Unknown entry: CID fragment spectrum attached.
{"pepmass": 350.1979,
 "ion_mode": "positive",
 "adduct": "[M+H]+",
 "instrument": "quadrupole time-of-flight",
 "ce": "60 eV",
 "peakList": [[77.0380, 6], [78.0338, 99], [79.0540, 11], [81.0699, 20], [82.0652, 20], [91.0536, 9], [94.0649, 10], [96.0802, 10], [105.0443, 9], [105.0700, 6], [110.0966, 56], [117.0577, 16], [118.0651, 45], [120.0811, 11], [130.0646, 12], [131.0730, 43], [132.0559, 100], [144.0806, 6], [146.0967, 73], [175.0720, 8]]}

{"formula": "C20H23N5O", "smiles": "CC(c1nc(-c2cccnc2)no1)N1CCC(Nc2ccccc2)CC1", "name": "N-phenyl-1-{1-[3-(pyridin-3-yl)-1,2,4-oxadiazol-5-yl]ethyl}piperidin-4-amine"}
